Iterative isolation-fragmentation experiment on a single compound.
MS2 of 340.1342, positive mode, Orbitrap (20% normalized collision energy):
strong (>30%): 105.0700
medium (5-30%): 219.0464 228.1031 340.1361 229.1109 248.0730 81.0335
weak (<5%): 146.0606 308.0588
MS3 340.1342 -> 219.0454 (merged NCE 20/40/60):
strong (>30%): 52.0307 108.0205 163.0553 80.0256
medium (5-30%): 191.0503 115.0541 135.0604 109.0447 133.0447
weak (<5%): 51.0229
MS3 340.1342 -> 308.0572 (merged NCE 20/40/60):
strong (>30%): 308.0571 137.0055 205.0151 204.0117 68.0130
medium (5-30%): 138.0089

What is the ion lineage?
C20H19FNO3+ -(C8H11N)-> C12H8FO3+
Q: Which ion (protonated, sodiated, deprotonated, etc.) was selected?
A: [M+H]+
Q: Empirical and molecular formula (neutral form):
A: C20H18FNO3
Q: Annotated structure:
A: c1(COc2ccc(F)cc2)ccc(C(=O)NCc2ccc(C)cc2)o1
